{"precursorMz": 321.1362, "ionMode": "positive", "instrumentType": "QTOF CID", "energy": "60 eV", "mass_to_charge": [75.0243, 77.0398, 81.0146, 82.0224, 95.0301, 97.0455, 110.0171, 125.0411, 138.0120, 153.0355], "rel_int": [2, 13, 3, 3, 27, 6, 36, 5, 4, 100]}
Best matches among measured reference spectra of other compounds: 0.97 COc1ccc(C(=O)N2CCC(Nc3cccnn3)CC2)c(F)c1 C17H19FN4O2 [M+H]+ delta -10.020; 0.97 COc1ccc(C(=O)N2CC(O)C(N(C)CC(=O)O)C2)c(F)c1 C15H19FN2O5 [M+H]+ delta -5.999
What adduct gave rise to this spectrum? [M+H]+
Formulas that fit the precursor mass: C15H17FN4O3 (+1.4 ppm), C12H22Cl2N6 (+1.9 ppm), C13H22FN2O4P (-3.7 ppm), C10H23F2N2O5P (-7.3 ppm); 51 CHNOPSFCl formulas within 10 ppm
Give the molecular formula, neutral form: C15H17FN4O3
2D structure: COc1ccc(C(=O)NCC2CCC(c3ncn[nH]3)O2)c(F)c1
Compound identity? 2-fluoro-4-methoxy-N-{[(2R,5S)-5-(1H-1,2,4-triazol-5-yl)oxolan-2-yl]methyl}benzamide
